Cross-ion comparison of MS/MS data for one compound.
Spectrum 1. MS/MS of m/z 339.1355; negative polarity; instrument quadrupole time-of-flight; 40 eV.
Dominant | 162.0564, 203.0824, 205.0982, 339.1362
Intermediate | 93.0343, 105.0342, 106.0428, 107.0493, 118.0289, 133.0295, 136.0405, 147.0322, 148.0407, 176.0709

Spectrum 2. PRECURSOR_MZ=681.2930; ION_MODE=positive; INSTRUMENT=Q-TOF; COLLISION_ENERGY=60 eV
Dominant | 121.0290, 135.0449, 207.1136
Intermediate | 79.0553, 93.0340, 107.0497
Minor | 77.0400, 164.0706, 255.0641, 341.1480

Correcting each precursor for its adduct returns 340.1428 from 339.1355 as [M-H]-; 340.1429 from 681.2930 as [2M+H]+.
- Which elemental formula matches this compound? C19H20N2O4
- Major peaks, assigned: from the [M-H]- precursor, 205.0982 C11H13N2O2-, 203.0824 C11H11N2O2-, 162.0564 C9H8NO2-, 133.0295 C8H5O2-, 93.0343 C6H5O-
- Enter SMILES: O=C(c1cccc(O)c1)N1CCN(C(=O)C2CC2c2ccco2)CC1
- Compound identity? 3-{4-[2-(furan-2-yl)cyclopropanecarbonyl]piperazine-1-carbonyl}phenol
